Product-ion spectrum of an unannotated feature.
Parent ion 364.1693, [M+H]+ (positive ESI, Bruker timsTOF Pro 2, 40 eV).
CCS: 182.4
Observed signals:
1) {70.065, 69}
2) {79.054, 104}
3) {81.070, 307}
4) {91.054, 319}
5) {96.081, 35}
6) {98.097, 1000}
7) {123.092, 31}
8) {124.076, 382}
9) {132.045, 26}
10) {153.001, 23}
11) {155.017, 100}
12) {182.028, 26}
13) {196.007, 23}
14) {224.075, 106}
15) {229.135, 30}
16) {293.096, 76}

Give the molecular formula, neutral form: C18H25N3O3S. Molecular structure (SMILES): O=C(NCc1ccccc1S(=O)(=O)N1CCCC1)N1CCCC2CC21.
